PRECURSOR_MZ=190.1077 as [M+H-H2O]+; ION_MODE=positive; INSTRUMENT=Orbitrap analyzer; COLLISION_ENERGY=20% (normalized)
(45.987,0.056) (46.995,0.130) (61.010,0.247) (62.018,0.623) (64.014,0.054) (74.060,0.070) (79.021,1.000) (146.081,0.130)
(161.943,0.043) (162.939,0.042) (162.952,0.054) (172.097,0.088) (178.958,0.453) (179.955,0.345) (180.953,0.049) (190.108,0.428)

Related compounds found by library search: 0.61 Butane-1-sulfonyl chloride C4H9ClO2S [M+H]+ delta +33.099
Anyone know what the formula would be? C8H17NO5
Natural-product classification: Alkaloids > Ornithine alkaloids
Q: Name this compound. Miglitol
Identify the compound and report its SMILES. OCCN1CC(O)C(O)C(O)C1CO
Reported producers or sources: Hintonia latiflora
